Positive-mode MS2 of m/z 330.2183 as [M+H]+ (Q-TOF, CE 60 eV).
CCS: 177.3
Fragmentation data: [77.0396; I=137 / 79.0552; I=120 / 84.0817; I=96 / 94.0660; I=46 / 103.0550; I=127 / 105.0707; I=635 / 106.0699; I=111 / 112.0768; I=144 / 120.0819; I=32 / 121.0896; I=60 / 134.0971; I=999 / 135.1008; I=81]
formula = C19H27N3O2
smiles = Cc1cccc(C)c1NCC(=O)N1CCC(C(=O)NC2CC2)CC1
